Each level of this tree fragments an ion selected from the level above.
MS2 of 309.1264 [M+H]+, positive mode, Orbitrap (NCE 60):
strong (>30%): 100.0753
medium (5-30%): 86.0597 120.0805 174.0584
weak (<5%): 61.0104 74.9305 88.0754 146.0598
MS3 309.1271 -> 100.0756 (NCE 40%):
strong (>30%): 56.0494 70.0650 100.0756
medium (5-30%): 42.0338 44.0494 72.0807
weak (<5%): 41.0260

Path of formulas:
C15H21N2O3S+ -(C10H11NO2S)-> C5H10NO+
Chemical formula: C15H20N2O3S
Can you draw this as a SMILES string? C1CN(C(=O)CSCC(=O)Nc2ccc(C)cc2)CCO1
Which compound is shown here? N-(4-methylphenyl)-2-{[2-(4-morpholinyl)-2-oxoethyl]sulfanyl}acetamide
